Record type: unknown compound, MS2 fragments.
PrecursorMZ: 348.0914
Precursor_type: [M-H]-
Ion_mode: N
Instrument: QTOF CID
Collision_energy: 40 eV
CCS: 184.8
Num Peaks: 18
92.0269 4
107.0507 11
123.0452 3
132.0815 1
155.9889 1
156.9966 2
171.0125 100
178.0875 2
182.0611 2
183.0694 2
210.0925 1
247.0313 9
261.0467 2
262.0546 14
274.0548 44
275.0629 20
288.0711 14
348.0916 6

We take [M-H]-, so the intact neutral weighs 348.0914 + 1.0073 = 349.0987 Da.
Of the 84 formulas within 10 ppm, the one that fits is C17H19NO5S (+0.8 ppm, RDBE 9).
Product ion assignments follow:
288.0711 C15H14NO3S-, loss of C2H4O2
275.0629 C14H13NO3S-, loss of C3H5O2
274.0548 C14H12NO3S-, loss of C3H6O2 (methyl acetate or propionic acid)
262.0546 C13H12NO3S-, loss of C4H6O2
171.0125 C7H7O3S-, loss of C10H11NO2
Which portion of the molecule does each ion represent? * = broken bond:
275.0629 *Cc1ccc(NS(=O)(=O)c2cccc(OC)c2)cc1
274.0548 *Cc1ccc(NS(=O)(=O)c2cccc(OC)c2)cc1
262.0546 *c1ccc(NS(=O)(=O)c2cccc(OC)c2)cc1
171.0125 *S(=O)(=O)c1cccc(OC)c1
Answer: C17H19NO5S, COc1cccc(S(=O)(=O)Nc2ccc(CC(C)C(=O)O)cc2)c1
